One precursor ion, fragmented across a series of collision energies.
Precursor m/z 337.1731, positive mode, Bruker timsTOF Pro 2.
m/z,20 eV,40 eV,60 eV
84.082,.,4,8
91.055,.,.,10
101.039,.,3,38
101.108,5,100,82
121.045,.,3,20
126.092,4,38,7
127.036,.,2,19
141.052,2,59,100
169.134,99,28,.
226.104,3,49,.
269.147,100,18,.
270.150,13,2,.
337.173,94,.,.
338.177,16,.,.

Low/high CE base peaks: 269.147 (C14H19F2N2O+) / 141.052 (C8H7F2+).
What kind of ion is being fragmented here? [M+H]+. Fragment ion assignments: 269.147 C14H19F2N2O+, 226.104 C12H14F2NO+, 169.134 C9H17N2O+, 141.052 C8H7F2+, 127.036 C7H5F2+, 126.092 C7H12NO+, 101.108 C5H13N2+. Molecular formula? C18H22F2N2O2. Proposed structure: O=C(CCc1cccc(F)c1F)N1CCCN(C(=O)C2CC2)CC1.
